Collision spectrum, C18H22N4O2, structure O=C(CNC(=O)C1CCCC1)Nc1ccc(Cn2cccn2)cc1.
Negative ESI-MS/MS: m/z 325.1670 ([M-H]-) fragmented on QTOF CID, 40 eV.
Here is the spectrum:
dominant [> 30 %]:
67.0305 [C3H3N2-]
intermediate [5–30 %]:
132.0458 [C8H6NO-], 152.0715 [C8H10NO2-]
minor [≤ 5 %]:
92.0511 [C6H6N-], 229.1099 [C12H13N4O-]
CCS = 192.2
